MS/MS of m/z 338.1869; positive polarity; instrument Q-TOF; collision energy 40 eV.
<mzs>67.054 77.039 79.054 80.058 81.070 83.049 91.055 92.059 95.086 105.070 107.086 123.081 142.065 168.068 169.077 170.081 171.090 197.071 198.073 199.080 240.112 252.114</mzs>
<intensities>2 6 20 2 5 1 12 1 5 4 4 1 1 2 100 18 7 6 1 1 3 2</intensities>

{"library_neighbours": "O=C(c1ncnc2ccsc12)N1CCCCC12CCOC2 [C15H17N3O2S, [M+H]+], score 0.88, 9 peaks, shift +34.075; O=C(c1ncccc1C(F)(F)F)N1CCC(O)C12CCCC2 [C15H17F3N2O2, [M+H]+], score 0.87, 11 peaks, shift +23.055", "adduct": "[M+H]+", "formula": "C20H23N3O2", "diagnostic_ions": "77.039 = phenyl", "smiles": "O=C(NC1CCOC(C2CC2)C1)c1nc2ccccc2nc1C1CC1"}
